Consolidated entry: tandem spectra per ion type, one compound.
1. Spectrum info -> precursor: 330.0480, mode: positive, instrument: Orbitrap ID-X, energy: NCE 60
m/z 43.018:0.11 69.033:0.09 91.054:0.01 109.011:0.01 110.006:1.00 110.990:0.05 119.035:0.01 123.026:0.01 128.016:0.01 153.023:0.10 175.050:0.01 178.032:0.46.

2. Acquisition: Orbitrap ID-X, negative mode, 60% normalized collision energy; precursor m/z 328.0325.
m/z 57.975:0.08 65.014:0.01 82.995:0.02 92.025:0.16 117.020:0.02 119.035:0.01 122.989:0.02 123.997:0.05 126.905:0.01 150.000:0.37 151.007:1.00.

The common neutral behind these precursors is 329.0407 from 330.0480 as [M+H]+; 329.0398 from 328.0325 as [M-H]-.
What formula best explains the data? C14H11N5OS2
Identify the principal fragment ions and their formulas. from the [M+H]+ precursor, 178.032 C9H8NOS+; 153.023 C5H5N4S+; 110.990 C5H3OS+; 110.006 C5H4NS+
Give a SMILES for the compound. Cc1oc(-c2cccs2)nc1CSc1ncnc2nc[nH]c12
